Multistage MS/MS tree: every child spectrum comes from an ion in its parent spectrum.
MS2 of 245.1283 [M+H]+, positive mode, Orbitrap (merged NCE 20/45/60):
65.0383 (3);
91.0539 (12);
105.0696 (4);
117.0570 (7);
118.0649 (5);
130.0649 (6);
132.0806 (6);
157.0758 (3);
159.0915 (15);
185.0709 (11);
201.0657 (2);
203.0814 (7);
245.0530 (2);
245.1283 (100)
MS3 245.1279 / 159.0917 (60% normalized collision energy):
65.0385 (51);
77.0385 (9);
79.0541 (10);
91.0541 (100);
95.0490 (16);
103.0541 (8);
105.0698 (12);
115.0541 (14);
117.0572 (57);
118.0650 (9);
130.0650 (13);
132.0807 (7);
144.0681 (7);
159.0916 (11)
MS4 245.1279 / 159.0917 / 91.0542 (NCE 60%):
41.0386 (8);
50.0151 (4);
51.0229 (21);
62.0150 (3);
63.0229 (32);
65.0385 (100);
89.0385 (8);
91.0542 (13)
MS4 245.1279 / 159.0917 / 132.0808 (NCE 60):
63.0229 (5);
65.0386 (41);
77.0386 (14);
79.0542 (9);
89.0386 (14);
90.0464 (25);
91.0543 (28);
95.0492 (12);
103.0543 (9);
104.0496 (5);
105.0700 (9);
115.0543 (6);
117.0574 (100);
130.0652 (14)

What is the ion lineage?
C14H17N2O2+, minus C4H6O2 gives C10H11N2+, minus C3H4N2 gives C7H7+
C14H17N2O2+, minus C4H6O2 gives C10H11N2+, minus CHN gives C9H10N+
FORMULA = C14H16N2O2
SMILES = C(=O)(O)c1cnn(-c2ccccc2C)c1C(C)C
NAME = 1-(2-methylphenyl)-5-(propan-2-yl)-1H-pyrazole-4-carboxylic acid
